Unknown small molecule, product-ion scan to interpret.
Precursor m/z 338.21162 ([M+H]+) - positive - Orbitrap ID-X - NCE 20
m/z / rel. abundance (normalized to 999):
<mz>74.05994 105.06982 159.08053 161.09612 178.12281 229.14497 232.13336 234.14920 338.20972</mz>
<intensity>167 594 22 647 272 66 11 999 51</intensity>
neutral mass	337.2042
precursor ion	C22H28NO2+
fragments	234.14920 C14H20NO2+; 178.12281 C11H16NO+; 161.09612 C11H13O+; 105.06982 C8H9+; 74.05994 C3H8NO+
formula	C22H27NO2
rdbe	10
groups	amide, methoxy, benzene ring
smiles	CCC(=O)N(C1CCc2c(cccc2OC)C1)C(C)c1ccccc1
